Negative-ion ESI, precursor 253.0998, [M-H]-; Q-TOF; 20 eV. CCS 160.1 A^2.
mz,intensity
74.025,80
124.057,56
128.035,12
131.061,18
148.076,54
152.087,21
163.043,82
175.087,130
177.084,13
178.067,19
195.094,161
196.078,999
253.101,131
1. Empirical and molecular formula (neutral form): C12H15FN2O3
2. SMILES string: C(N)(=O)C(C)NC(=O)COc1cc(C)ccc1F
